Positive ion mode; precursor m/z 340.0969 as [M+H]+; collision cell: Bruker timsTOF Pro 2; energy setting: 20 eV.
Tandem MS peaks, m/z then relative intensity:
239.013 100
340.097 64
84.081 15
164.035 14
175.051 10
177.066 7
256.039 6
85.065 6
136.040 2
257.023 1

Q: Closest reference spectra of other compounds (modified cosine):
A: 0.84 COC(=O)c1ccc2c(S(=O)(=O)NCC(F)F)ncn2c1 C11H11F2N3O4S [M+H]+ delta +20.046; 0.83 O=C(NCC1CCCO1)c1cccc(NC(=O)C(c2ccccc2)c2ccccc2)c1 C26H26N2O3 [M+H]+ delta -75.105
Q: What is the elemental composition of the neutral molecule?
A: C14H17N3O5S
Q: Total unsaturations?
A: 8
Q: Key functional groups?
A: ester, methoxy, sulfonamide, pyridine, imidazole
Q: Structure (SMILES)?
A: COC(=O)c1ccc2c(S(=O)(=O)NC3CCCOC3)ncn2c1
